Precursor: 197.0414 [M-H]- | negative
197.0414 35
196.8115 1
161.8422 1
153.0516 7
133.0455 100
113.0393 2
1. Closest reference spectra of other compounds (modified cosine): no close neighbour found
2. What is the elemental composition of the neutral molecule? C10H8F2O2
3. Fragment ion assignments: 153.0516 C9H7F2-, 133.0455 C9H6F-
4. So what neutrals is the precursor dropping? CO2 (carbon dioxide) to 153.0516
5. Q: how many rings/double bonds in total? 6
6. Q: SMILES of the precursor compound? O=C(O)C1CC1c1cccc(F)c1F
7. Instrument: Orbitrap ID-X
8. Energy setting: 20% (normalized)
